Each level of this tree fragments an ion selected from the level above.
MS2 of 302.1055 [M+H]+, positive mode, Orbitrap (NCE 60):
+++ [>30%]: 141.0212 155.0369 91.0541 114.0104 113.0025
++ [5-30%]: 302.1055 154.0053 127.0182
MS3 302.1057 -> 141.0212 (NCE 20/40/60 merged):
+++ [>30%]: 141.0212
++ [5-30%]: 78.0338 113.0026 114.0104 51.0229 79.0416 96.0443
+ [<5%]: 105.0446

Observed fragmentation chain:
C16H17ClN3O+ -(C10H11NO)-> C6H6ClN2+
What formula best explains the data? C16H16ClN3O. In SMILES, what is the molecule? O=C1CN(c2ccncc2Cl)CCN1Cc1ccccc1.
